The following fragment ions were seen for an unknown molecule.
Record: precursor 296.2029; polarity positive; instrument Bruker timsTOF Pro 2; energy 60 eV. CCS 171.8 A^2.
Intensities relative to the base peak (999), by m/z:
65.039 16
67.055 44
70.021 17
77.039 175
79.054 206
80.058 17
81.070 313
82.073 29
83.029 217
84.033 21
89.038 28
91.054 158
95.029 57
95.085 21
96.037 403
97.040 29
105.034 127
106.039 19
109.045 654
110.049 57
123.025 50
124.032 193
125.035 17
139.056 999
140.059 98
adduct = [M+H]+
formula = C17H26FNO2
name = 2-cyclohexyl-2-{[(2-fluoro-3-methoxyphenyl)methyl]amino}propan-1-ol
smiles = COc1cccc(CNC(C)(CO)C2CCCCC2)c1F
